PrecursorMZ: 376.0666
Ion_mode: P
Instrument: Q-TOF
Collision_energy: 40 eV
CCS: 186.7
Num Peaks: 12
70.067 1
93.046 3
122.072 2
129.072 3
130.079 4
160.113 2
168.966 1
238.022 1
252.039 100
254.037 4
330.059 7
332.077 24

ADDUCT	[M+H]+
NEUTRAL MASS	375.0582
NEUTRAL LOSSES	CO2 (carbon dioxide) to 332.077, CH2O2 (formic acid (or H2O + CO)) to 330.059
FORMULA	C17H18BrN3O2
RDBE	10
SMILES	O=C(O)c1cnc(CN2CCC(c3ccccc3Br)CC2)cn1
